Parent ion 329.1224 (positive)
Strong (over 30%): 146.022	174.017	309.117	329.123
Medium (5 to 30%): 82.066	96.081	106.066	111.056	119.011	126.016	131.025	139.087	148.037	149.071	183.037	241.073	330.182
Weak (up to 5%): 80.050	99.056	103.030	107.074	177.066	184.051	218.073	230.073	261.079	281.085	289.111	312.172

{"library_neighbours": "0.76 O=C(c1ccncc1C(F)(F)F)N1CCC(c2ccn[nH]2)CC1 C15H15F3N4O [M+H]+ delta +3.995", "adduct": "[M+H]+", "formula": "C14H15F3N4O2", "fragments": "309.117 C14H15F2N4O2+, 174.017 C7H3F3NO+, 146.022 C6H3F3N+", "smiles": "CN1C(=O)NC2CN(C(=O)c3ccncc3C(F)(F)F)CCC21", "instrument": "Bruker timsTOF Pro 2", "collision_energy": "stepped 20/40/60 eV", "ccs": "169.7"}
